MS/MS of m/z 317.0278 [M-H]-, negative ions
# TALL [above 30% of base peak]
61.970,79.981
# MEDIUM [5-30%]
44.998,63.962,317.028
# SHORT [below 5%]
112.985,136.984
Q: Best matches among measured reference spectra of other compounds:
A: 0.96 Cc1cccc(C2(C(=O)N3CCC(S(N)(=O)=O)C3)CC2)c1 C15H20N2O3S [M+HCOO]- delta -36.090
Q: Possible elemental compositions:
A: C10H14Cl2F2N2O3 (+0.4 ppm), C11H12ClFN4O2S (-0.9 ppm), C8H15FN2O6S2 (-1.5 ppm), C14H11ClN4OS (+2.7 ppm), C16H8F2O5 (+3.4 ppm); 47 CHNOPSFCl formulas within 5 ppm
Q: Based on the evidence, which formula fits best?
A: C11H12ClFN4O2S
Q: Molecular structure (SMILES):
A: C(CS(N)(=O)=O)c1cn(Cc2ccc(F)c(Cl)c2)nn1
Q: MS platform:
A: Orbitrap ID-X, MSn scans merged into one pseudo-MS2
Q: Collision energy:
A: merged NCE 15/20/40/60
